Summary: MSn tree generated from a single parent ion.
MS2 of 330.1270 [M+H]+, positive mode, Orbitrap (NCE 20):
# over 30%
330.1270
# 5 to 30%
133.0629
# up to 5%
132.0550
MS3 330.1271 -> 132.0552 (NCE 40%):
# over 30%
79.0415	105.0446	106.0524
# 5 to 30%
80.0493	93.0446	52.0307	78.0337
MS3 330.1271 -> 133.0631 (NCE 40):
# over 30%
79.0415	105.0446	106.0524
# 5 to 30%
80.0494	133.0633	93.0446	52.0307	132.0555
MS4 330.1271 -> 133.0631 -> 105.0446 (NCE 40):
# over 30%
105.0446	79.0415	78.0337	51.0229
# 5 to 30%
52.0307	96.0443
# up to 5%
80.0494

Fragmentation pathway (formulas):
C17H20N3O2S+ -(C10H14O2S)-> C7H6N3+
C17H20N3O2S+ -(C10H13O2S)-> C7H7N3+ -(CH2N)-> C6H5N2+
FORMULA: C17H19N3O2S
SMILES: Cc1cc(C)c(C)c(S(=O)(=O)Nc2ccn3nccc3c2)c1C
